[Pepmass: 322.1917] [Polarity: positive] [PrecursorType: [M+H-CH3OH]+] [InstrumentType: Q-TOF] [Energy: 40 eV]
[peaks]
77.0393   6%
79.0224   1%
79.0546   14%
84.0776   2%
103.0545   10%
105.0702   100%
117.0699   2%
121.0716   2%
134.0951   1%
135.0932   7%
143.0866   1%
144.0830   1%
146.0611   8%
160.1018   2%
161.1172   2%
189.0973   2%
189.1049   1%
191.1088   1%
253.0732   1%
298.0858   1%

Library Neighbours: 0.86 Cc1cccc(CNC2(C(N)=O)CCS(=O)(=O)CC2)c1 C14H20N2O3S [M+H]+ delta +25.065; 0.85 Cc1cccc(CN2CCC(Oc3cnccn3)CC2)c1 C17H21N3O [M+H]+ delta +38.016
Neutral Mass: 353.2103
Candidate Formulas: C12H29FN7O2P (+0.6 ppm), C21H27N3O2 (+0.9 ppm), C18H28FN3O3 (-2.4 ppm), C13H31N5O4S (+2.7 ppm), C16H33FNO4P (-7.0 ppm); 30 CHNOPSFCl formulas within 10 ppm
Formula: C21H27N3O2
Fragments: 146.0611 C9H8NO+; 135.0932 C8H11N2+; 105.0702 C8H9+; 103.0545 C8H7+; 79.0546 C6H7+
Diagnostic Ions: 77.0393 = phenyl
Groups: lactam; methoxy; secondary amine; benzene ring; pyridine
Smiles: CCN1C(=O)CC(CNCc2cccc(COC)c2)C1c1cccnc1
Name: (4S,5R)-1-ethyl-4-[({[3-(methoxymethyl)phenyl]methyl}amino)methyl]-5-(pyridin-3-yl)pyrrolidin-2-one
